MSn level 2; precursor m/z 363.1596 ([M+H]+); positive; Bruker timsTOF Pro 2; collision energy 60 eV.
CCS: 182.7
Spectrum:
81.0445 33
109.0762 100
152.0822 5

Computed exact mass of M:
362.1510
Which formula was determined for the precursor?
C18H24ClN4O2+
Top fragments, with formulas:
152.0822 C7H10N3O+, 109.0762 C6H9N2+, 81.0445 C4H5N2+
Product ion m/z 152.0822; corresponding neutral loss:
C11H14ClNO
Deduce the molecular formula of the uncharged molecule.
C18H23ClN4O2
RDBE:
9
Structure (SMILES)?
CCn1ccnc1CNC(=O)N1CCOC(c2cccc(Cl)c2)C1C
Structure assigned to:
rac-(2R,3R)-2-(3-chlorophenyl)-N-[(1-ethyl-1H-imidazol-2-yl)methyl]-3-methylmorpholine-4-carboxamide
